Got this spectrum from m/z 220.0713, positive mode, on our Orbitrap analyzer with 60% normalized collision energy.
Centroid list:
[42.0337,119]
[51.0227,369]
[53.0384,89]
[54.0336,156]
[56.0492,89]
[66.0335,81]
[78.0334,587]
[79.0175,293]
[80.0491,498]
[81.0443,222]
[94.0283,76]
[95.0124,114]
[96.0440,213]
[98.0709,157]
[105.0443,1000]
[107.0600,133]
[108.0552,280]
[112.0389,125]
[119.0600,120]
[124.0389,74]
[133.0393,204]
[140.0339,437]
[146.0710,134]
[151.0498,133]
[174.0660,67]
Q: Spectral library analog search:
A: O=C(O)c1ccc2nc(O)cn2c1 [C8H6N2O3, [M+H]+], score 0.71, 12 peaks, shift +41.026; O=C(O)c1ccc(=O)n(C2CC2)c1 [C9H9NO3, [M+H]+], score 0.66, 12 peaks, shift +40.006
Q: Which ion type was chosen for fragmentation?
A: [M+H]+
Q: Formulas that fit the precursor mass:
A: C10H9N3O3 (-1.7 ppm), C6H13F3NO2P (+1.9 ppm), C5H9F4N3O2 (+4.3 ppm); 6 CHNOPSFCl formulas within 5 ppm
Q: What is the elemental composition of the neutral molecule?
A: C10H9N3O3
Q: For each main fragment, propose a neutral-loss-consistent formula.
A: 146.0710 C8H8N3+, 140.0339 C6H6NO3+, 112.0389 C5H6NO2+, 96.0440 C5H6NO+, 81.0443 C4H5N2+, 80.0491 C5H6N+, 79.0175 C5H3O+, 78.0334 C5H4N+
Q: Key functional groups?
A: carboxylic acid; pyridine; pyrazole
Q: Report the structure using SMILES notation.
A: C(=O)(O)c1ccc(=O)n(-c2cnn(C)c2)c1
